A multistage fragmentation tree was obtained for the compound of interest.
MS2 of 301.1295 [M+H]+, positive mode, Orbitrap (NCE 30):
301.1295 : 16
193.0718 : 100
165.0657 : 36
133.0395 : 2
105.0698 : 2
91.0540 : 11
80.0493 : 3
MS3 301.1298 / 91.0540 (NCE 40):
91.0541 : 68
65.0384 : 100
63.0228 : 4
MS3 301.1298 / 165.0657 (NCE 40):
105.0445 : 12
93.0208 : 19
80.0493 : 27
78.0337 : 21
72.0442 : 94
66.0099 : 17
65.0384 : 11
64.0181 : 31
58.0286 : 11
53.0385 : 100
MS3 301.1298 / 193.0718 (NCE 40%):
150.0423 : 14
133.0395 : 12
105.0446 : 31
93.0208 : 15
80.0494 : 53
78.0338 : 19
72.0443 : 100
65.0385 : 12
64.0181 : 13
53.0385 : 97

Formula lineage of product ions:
C15H17N4O3+, minus C8H10N4O3 gives C7H7+
C15H17N4O3+, minus C7H8O gives C8H9N4O2+
Which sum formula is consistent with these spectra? C15H16N4O3. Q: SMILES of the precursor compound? COc1nc(OC)c2c(COCc3ccccc3)[nH]nc2n1.
